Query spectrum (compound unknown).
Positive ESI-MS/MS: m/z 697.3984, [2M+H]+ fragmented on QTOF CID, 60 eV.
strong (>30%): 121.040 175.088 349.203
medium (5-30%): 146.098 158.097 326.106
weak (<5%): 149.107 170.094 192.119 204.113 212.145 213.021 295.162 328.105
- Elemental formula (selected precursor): C42H49N8O2+
- Note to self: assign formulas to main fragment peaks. 349.203 C21H25N4O+, 175.088 C10H11N2O+, 158.097 C11H12N+, 146.098 C10H12N+, 121.040 C6H5N2O+
- What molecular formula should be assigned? C21H24N4O
- Rings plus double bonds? 12
- Suggested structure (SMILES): Cc1cccc2c(CCNC(=O)c3ccc(NCC4CC4)nc3)c[nH]c12
